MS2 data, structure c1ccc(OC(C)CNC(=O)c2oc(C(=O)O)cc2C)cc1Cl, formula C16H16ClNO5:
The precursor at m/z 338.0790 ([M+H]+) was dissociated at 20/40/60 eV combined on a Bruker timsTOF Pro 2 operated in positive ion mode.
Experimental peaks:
153.019  999 "C7H5O4+"; 210.077  493 "C10H12NO4+"; 109.029  94 "C6H5O2+"
